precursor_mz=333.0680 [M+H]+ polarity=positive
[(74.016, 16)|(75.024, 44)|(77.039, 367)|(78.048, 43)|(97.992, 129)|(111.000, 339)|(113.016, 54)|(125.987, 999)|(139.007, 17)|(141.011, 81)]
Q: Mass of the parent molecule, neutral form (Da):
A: 332.0598
Q: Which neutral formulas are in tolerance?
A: C16H16ClF3S (-1.8 ppm), C13H17ClN2O4S (+2.9 ppm), C11H19ClFO6P (+4.6 ppm); 103 CHNOPSFCl formulas within 10 ppm
Q: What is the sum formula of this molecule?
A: C13H17ClN2O4S
Q: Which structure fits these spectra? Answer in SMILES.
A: COc1ccc(Cl)c(S(=O)(=O)N2CC(C)C(C(N)=O)C2)c1
Q: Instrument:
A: Bruker timsTOF Pro 2
Q: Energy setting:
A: 60 eV
Q: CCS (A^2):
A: 167.4
